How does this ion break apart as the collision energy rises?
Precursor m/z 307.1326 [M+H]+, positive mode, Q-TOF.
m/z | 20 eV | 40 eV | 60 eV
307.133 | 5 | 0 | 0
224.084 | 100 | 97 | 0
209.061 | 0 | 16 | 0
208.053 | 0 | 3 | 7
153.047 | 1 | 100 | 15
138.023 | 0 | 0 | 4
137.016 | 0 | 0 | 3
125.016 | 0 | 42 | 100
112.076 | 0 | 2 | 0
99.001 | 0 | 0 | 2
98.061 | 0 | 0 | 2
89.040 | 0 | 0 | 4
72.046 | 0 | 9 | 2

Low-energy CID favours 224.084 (C12H15ClNO+), whereas high-energy CID favours 125.016 (C7H6Cl+).
Peak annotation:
224.084 C12H15ClNO+, 153.047 C9H10Cl+, 125.016 C7H6Cl+
Composition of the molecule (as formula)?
C15H19ClN4O
Can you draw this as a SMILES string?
c1(C)nncn1CCNC(=O)C(C)(C)c1cccc(Cl)c1
